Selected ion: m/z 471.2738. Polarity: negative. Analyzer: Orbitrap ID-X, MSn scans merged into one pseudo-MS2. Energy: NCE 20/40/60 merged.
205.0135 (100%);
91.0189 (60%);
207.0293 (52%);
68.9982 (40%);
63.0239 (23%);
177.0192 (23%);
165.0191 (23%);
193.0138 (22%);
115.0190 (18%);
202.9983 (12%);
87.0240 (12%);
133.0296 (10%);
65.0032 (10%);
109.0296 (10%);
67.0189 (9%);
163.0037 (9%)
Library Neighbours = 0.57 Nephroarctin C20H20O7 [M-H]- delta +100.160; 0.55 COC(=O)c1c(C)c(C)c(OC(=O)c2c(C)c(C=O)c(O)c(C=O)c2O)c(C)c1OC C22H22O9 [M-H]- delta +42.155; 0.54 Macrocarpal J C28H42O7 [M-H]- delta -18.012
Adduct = [M-H]-
Neutral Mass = 472.2825
Formula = C28H40O6
Fragments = 207.0293 C10H7O5-; 205.0135 C10H5O5-; 63.0239 C5H3-
Smiles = CC(C)CC(c1c(O)c(C=O)c(O)c(C=O)c1O)C1(C)CCC2C1C1C(CCC2(C)O)C1(C)C
